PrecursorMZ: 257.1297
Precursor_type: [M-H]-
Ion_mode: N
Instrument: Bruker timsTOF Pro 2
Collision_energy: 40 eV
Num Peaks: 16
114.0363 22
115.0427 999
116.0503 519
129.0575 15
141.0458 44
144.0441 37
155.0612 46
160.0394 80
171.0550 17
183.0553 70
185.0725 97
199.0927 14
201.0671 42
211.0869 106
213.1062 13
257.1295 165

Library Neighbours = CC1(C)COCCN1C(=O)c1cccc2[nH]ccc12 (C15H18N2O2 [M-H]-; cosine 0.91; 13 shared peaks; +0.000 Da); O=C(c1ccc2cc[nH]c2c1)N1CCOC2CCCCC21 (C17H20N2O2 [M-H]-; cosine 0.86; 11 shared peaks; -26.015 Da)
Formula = C15H18N2O2
Fragments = 211.0869 C13H11N2O-; 201.0671 C11H9N2O2-; 185.0725 C11H9N2O-; 183.0553 C11H7N2O-; 155.0612 C10H7N2-; 141.0458 C9H5N2-; 116.0503 C8H6N-; 115.0427 C8H5N-
Smiles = CC1OCCN(C(=O)c2cccc3[nH]ccc23)C1C
